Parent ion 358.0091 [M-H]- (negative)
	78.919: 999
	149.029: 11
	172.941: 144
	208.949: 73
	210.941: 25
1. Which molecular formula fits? C14H15BrFNO4
2. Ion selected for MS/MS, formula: C14H14BrFNO4-
3. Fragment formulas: 208.949 C8H4BrNO-, 172.941 C6H3BrF-, 78.919 Br-
4. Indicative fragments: 78.919 = bromide
5. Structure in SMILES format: N(CC(=O)O)(C(=O)c1cc(Br)ccc1F)C1CCOCC1
6. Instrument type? Bruker timsTOF Pro 2
7. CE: 40 eV
8. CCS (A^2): 183.5
